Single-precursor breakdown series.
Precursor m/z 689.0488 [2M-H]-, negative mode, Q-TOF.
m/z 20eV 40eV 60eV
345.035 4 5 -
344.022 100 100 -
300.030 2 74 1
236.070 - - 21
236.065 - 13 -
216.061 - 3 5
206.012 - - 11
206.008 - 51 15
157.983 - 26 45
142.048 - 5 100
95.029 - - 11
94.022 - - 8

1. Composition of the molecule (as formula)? C14H10F3NO4S
2. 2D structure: CN(c1ccc(F)c(F)c1)S(=O)(=O)c1cc(C(=O)O)ccc1F
